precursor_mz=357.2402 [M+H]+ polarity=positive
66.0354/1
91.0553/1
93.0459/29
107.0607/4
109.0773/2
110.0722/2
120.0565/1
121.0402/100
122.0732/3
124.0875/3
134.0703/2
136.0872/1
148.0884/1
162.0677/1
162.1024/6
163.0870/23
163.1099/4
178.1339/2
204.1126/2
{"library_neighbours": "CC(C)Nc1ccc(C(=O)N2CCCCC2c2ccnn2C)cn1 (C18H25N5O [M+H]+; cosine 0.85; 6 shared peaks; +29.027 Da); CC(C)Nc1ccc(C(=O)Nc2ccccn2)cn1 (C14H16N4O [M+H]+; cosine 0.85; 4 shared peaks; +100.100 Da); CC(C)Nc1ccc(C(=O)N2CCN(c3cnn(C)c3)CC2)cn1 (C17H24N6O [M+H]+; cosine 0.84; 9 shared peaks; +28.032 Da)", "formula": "C19H28N6O", "precursor_ion": "C19H29N6O+", "smiles": "Cc1cc(N2CCCC(NC(=O)c3ccc(NC(C)C)nc3)C2)n(C)n1", "instrument": "Bruker timsTOF Pro 2", "collision_energy": "60 eV", "ccs": "190.8"}
